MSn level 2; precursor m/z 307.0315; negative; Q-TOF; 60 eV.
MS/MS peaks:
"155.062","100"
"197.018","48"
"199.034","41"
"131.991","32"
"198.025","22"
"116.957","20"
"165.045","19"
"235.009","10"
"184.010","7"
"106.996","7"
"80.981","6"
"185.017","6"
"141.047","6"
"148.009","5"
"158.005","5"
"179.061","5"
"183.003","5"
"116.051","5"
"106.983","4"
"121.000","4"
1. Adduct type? [M-H]-
2. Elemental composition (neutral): C14H13ClN2O2S
3. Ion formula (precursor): C14H12ClN2O2S-
4. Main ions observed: 235.009 C11H8ClN2S-, 155.062 C10H7N2-, 116.957 C4H2ClS-
5. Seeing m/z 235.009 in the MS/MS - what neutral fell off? C3H4O2
6. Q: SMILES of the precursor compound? CC(C)c1nc(C=Cc2cc(Cl)cs2)ncc1C(=O)O
7. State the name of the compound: 2-[2-(4-chlorothiophen-2-yl)ethenyl]-4-(propan-2-yl)pyrimidine-5-carboxylic acid
